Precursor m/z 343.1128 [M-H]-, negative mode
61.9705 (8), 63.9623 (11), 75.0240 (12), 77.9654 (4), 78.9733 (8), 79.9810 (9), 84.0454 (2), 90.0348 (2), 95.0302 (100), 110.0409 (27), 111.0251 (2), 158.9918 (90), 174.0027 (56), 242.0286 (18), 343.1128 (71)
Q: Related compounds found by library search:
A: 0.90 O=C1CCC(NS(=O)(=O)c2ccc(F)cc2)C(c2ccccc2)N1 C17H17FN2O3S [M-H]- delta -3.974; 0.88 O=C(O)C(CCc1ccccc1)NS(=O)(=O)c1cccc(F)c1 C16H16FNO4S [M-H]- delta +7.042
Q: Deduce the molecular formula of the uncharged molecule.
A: C15H21FN2O4S
Q: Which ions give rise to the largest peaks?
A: 174.0027 C6H5FNO2S-, 158.9918 C6H4FO2S-, 95.0302 C6H4F-
Q: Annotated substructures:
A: amide, sulfonamide, benzene ring, morpholine, aryl fluoride
Q: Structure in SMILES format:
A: CC1CN(C(=O)CCCNS(=O)(=O)c2ccc(F)cc2)CCO1
Q: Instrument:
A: Orbitrap ID-X, MSn scans merged into one pseudo-MS2
Q: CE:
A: stepped or merged NCE 20/30/40/60
